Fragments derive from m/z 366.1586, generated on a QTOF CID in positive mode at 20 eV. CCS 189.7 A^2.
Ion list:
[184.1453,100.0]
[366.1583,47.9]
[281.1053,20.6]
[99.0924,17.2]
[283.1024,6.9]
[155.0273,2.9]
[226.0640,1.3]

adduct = [M+H]+
formula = C18H24ClN3O3
smiles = COc1ccc(Cl)cc1CC(=O)N1CCN(CC(=O)NC2CC2)CC1
name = 2-{4-[2-(5-chloro-2-methoxyphenyl)acetyl]piperazin-1-yl}-N-cyclopropylacetamide
